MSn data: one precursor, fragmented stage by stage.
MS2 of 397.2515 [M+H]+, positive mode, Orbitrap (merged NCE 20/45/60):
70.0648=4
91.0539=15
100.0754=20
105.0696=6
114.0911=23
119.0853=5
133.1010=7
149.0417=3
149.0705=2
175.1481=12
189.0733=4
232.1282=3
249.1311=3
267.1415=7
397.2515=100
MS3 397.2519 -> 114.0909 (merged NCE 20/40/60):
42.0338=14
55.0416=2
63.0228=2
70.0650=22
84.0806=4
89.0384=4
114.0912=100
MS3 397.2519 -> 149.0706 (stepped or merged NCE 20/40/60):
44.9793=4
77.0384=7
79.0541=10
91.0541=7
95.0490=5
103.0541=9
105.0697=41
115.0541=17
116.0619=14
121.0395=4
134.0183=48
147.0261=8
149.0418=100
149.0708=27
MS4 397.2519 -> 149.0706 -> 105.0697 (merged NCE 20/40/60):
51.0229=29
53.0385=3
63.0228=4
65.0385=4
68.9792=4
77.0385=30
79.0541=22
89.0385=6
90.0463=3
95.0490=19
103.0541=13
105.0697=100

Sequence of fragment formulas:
C21H37N2O3S+ -(C15H25NO2S)-> C6H12NO+
{"formula": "C21H36N2O3S", "smiles": "CC(C)c1cc(C(C)C)c(S(=O)(=O)NCCN2CCOCC2)c(C(C)C)c1", "name": "2,4,6-triisopropyl-N-[2-(4-morpholinyl)ethyl]benzenesulfonamide"}
